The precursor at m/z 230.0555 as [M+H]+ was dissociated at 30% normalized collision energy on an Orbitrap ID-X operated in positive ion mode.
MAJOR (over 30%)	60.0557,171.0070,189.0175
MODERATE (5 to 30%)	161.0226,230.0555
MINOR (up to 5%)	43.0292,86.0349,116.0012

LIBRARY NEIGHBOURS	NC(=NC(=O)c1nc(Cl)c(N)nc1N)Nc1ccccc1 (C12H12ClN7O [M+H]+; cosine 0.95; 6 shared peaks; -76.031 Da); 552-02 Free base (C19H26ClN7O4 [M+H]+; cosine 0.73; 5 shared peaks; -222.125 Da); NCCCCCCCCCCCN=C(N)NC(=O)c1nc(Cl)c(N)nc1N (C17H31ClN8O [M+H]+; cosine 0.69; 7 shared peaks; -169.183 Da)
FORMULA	C6H8ClN7O
FRAGMENTS	171.0070 C5H4ClN4O+; 86.0349 C2H4N3O+; 60.0557 CH6N3+
CLASS	Organoheterocyclic compounds > Diazines > Pyrazines
SMILES	NC(N)=NC(=O)c1nc(Cl)c(N)nc1N
NAME	Amiloride
